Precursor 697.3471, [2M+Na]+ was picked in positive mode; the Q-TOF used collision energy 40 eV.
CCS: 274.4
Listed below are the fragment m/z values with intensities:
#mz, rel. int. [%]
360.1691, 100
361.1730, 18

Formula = C20H23N3O2
Fragments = 360.1691 C20H23N3NaO2+
Rdbe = 11
